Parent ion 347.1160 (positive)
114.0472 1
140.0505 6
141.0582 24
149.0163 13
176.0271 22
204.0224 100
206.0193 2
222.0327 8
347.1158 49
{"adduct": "[M+H]+", "candidate_formulas": "C18H19ClN2O3 (+0.9 ppm), C17H11FN8 (-1.0 ppm), C13H25ClFO5P (-7.2 ppm), C16H18ClF3N2O (+7.9 ppm), C9H20F2N6O2S2 (+8.7 ppm); 89 CHNOPSFCl formulas within 10 ppm", "formula": "C18H19ClN2O3", "fragments": "204.0224 C11H7ClNO+, 176.0271 C10H7ClN+, 141.0582 C10H7N+, 140.0505 C10H6N+", "rdbe": "10", "smiles": "Cc1ccc2cc(Cl)cc(C(=O)N3CC(C(=O)O)CCC3C)c2n1", "instrument": "Bruker timsTOF Pro 2", "collision_energy": "20/40/60 eV combined", "ccs": "177.6"}
